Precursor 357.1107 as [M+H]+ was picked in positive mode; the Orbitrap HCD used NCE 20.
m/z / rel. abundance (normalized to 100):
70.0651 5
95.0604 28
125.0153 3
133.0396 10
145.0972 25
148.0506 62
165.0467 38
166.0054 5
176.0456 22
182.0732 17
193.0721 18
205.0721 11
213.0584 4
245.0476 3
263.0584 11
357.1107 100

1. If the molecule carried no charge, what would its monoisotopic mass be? 356.1040
2. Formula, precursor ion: C18H18ClN4O2+
3. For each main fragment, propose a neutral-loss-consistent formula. 176.0456 C8H6N3O2+; 165.0467 C10H10Cl+; 148.0506 C7H6N3O+
4. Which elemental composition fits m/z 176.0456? C8H6N3O2+
5. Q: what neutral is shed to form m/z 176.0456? C10H12ClN
6. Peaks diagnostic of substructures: 125.0153 = chlorobenzyl, 70.0651 = pyrrolinium (proline/pyrrolidine immonium)
7. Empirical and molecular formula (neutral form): C18H17ClN4O2
8. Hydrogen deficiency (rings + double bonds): 12
9. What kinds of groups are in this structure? amide; benzene ring; pyridine; pyrrolidine; aryl chloride
10. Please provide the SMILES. O=C(Cn1nc2ccccn2c1=O)N1CCCC1c1ccccc1Cl
